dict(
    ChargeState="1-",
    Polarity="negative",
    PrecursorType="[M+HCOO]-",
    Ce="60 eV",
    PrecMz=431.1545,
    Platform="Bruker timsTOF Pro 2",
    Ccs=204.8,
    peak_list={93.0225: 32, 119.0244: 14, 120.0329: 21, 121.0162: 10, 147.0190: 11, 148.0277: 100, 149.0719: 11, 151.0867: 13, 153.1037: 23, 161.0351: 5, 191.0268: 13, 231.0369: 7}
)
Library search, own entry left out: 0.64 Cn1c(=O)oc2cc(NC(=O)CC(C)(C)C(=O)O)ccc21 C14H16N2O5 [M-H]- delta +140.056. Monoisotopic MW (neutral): 386.1566. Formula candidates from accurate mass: C15H18N10O3 (-0.1 ppm), C17H21F3N4O3 (-0.7 ppm), C12H19FN10O4 (-3.1 ppm), C22H27ClN2S (-5.3 ppm), C13H26N2O11 (+6.8 ppm); 108 CHNOPSFCl formulas within 10 ppm. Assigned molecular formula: C17H21F3N4O3. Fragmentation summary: 153.1037 C8H13N2O-; 151.0867 C8H11N2O-; 148.0277 C7H4N2O2-; 120.0329 C6H4N2O-; 119.0244 C6H3N2O-. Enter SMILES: O=C1CC2(CCN(C(=O)NCc3cccc(OCC(F)(F)F)n3)CC2)CN1.
